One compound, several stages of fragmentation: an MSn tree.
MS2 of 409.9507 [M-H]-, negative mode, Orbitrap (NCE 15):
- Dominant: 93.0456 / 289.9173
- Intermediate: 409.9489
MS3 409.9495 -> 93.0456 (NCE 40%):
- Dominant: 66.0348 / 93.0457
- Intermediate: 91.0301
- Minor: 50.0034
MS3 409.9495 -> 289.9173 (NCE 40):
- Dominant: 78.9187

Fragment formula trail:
C15H14Br2N3O- -(C10H9Br2NO)-> C5H5N2-
C15H14Br2N3O- -(C6H4N2O)-> C9H10Br2N-
What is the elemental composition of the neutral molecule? C15H15Br2N3O
Connectivity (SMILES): CC(C)c1cc(Br)c(NC(=O)Nc2cccnc2)c(Br)c1
